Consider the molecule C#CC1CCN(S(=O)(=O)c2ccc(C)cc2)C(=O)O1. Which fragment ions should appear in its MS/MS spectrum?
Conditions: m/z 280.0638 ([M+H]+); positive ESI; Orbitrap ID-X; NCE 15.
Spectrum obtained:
abundant (above 30% of base peak): 184.043 [C8H10NO2S+] 155.016 [C7H7O2S+]
less abundant (5-30%): 280.064 [C13H14NO4S+] 80.049 [C5H6N+] 65.039 [C5H5+]
low abundance (below 5%): 139.021 [C7H7OS+]
